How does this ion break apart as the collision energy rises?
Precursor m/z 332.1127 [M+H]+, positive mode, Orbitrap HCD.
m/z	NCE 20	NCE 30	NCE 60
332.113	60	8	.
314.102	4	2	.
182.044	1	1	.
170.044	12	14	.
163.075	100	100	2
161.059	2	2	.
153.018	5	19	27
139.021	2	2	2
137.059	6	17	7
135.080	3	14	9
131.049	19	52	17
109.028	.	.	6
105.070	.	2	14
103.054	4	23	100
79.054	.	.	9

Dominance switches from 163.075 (C10H11O2+) to 103.054 (C8H7+) across the collision energy range.
fragments	170.044 C7H8NO4+; 163.075 C10H11O2+; 153.018 C7H5O4+; 137.059 C8H9O2+; 135.080 C9H11O+; 131.049 C9H7O+; 105.070 C8H9+; 103.054 C8H7+
formula	C17H17NO6
smiles	COc1cccc2c1OCC(NC(=O)c1cc(C)c(C(=O)O)o1)C2
